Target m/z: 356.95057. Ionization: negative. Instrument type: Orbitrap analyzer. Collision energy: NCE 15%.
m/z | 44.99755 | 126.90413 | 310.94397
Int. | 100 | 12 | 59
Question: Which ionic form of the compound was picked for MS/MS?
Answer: [M+HCOO]-
Question: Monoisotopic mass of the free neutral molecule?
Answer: 311.9526
Question: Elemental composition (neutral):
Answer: C8H10ClIN2O
Question: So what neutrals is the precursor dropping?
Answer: CH2O2 (formic acid from the adduct) to 310.94397
Question: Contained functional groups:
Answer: alcohol; pyridine; aryl chloride
Question: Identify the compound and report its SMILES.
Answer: CC(CO)Nc1cc(I)c(Cl)cn1
